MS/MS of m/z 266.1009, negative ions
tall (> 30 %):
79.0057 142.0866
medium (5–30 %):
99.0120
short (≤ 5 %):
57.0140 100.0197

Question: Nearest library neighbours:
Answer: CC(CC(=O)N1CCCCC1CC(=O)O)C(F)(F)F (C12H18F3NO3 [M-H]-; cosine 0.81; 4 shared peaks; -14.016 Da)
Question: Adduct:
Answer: [M-H]-
Question: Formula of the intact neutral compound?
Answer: C11H16F3NO3
Question: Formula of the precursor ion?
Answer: C11H15F3NO3-
Question: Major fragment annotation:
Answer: 79.0057 C4HNO-; 57.0140 C3H2F-
Question: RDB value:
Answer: 3
Question: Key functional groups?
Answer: carboxylic acid; amide; piperidine; trifluoromethyl
Question: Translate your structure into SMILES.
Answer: CC1(C(=O)O)CCCN(C(=O)CCC(F)(F)F)C1
Question: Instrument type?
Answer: Orbitrap ID-X
Question: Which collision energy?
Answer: NCE 60%
